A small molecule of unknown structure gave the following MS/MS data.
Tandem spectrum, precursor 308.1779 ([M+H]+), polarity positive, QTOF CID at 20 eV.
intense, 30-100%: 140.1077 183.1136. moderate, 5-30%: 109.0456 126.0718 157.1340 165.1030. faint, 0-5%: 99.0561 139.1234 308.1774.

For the [M+H]+ case the neutral comes to 308.1779 - 1.0073 = 307.1706 Da.
Even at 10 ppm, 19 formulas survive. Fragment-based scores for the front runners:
C13H23F2N3O3 -0.4 ppm, 92%
C9H22FN9S +1.1 ppm, 65%
C16H22FN3O2 +3.3 ppm, 100%
C13H26FN3O2S -7.7 ppm, 92%
C11H25N5O3S +9.2 ppm, 89%
Since C16H22FN3O2 explains more fragment intensity than any rival, it was chosen (+3.3 ppm, RDBE 7).
Here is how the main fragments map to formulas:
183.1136 C9H15N2O2+, loss of C7H8FN
157.1340 C8H17N2O+, loss of C8H6FNO
140.1077 C8H14NO+, loss of C8H9FN2O
126.0718 C7H9FN+, loss of C9H14N2O2
109.0456 C7H6F+, loss of C9H17N3O2; fluorobenzyl
These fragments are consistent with 3-[(4-fluorophenyl)methyl]-1-[2-(2-oxoazepan-1-yl)ethyl]urea, C16H22FN3O2 (O=C(NCCN1CCCCCC1=O)NCc1ccc(F)cc1).
